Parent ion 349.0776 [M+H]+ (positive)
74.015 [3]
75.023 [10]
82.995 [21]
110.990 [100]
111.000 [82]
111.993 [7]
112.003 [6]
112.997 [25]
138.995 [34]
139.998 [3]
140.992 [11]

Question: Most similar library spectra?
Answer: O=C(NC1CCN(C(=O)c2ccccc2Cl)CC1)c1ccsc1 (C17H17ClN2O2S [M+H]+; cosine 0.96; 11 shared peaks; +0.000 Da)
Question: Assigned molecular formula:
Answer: C17H17ClN2O2S
Question: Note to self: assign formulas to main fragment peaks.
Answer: 138.995 C7H4ClO+, 111.000 C6H4Cl+, 110.990 C5H3OS+
Question: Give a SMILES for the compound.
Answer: O=C(NC1CCN(C(=O)c2cccc(Cl)c2)CC1)c1ccsc1
Question: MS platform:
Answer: Bruker timsTOF Pro 2
Question: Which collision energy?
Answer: 60 eV
Question: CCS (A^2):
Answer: 182.6
